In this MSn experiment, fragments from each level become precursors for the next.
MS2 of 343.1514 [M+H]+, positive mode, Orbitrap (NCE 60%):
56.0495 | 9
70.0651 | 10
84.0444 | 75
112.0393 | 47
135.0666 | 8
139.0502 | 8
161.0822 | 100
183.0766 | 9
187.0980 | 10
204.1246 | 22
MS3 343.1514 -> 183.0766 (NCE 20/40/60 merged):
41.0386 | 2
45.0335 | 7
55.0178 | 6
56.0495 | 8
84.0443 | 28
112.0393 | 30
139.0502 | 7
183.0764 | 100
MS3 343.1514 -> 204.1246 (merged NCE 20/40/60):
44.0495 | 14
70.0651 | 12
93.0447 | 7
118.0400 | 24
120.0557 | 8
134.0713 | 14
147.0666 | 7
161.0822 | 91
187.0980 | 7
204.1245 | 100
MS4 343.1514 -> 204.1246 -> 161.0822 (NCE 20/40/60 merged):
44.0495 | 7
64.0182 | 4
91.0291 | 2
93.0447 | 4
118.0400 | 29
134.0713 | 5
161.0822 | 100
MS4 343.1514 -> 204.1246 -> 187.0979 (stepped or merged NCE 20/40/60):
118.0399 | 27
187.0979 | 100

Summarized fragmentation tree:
C16H19N6O3+ -(C8H8N4)-> C8H11N2O3+
C16H19N6O3+ -(C6H5NO3)-> C10H14N5+ -(C2H5N)-> C8H9N4+
C16H19N6O3+ -(C6H5NO3)-> C10H14N5+ -(H3N)-> C10H11N4+
{"formula": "C16H18N6O3", "smiles": "O=C(CN1C(=O)CCC1=O)N1CCN(c2ncnc3[nH]ccc23)CC1"}
